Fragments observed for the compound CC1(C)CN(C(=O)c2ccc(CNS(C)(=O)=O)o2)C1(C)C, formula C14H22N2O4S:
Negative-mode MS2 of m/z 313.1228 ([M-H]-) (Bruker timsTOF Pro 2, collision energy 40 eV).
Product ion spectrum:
mz:63.963; abundance:27.5 / mz:78.973; abundance:12.9 / mz:78.986; abundance:80.9 / mz:93.997; abundance:100.0 / mz:123.033; abundance:75.0 / mz:164.108; abundance:30.7 / mz:176.071; abundance:27.4 / mz:206.119; abundance:12.9
CCS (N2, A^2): 178.5
